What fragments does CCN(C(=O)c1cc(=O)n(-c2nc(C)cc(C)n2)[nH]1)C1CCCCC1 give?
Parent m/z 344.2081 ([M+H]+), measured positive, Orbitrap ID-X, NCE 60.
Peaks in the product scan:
strong (>30%): 134.0713 [C7H8N3+] 161.0823 [C8H9N4+] 189.0772 [C9H9N4O+]
medium (5-30%): 55.0542 [C4H7+] 123.0790 [C6H9N3+] 125.0710 235.0829
weak (<5%): 79.0543 [C6H7+] 83.0856 [C6H11+] 95.0604 [C5H7N2+] 106.0651 [C7H8N+] 145.0760 150.0663 [C7H8N3O+] 216.0882 [C10H10N5O+]
